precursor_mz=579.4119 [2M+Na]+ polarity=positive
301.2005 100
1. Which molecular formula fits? C15H26N4O
2. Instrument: Bruker timsTOF Pro 2
3. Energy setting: 20 eV
4. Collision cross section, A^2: 241.8
